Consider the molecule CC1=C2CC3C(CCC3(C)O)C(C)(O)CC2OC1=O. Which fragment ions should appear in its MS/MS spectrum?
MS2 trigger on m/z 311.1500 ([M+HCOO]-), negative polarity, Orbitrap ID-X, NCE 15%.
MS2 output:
small, below 5%	247.133 [C15H19O3-]
medium, 5-30%	265.143 [C15H21O4-], 311.150
large, above 30% of base peak	44.998 [CHO2-]
